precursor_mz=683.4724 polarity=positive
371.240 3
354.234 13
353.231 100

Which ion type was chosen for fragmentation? [2M+Na]+
Identify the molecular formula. C19H30N4O
What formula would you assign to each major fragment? 353.231 C19H30N4NaO+
Hydrogen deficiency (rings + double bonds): 7
MS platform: Bruker timsTOF Pro 2
Energy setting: 20/40/60 eV combined
CCS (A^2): 278.6
